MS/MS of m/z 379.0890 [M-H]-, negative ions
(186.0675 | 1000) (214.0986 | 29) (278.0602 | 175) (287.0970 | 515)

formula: C16H20N4O3S2
fragments: 287.0970 C14H15N4OS-
smiles: Cc1cc(N2CCCS2(=O)=O)ccc1C(=O)Nc1nnc(C(C)C)s1
instrument: Bruker timsTOF Pro 2
collision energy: 40 eV
ccs: 201.2
